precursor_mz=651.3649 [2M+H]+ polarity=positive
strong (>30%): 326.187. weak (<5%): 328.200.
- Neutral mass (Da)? 325.1790
- what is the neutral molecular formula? C19H23N3O2
- Give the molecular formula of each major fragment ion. 326.187 C19H24N3O2+
- Which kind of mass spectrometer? Bruker timsTOF Pro 2
- Energy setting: 20 eV
- CCS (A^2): 259.5
